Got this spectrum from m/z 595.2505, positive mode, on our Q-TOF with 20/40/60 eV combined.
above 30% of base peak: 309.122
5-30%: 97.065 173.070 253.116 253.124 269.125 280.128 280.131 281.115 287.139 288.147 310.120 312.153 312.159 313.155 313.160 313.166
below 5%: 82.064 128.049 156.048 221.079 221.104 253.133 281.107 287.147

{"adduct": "[2M+Na]+", "formula": "C16H18N2O3", "groups": "amide, alcohol, benzene ring, pyridine", "smiles": "c1cccc2c(C(=O)NCC3(O)CCOCC3)nccc12"}
